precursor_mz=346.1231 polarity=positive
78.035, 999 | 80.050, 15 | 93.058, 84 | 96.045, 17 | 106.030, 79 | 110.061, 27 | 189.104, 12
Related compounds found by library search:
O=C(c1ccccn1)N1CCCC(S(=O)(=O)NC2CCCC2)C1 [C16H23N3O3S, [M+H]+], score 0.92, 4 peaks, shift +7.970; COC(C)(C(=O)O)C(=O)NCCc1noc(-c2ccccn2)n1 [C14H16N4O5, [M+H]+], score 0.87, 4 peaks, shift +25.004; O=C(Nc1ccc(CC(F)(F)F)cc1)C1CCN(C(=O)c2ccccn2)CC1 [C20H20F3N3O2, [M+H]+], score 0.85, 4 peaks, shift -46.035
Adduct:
[M+H]+
State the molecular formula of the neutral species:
C17H19N3O3S
Give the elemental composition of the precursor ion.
C17H20N3O3S+
Which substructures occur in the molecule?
amide, aniline nitrogen, sulfonamide, benzene ring, pyridine, piperidine
Q: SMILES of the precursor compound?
O=C(c1ccccn1)N1CCCC(S(=O)(=O)Nc2ccccc2)C1
Instrument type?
Bruker timsTOF Pro 2
Which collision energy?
60 eV
Collision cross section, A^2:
175.2
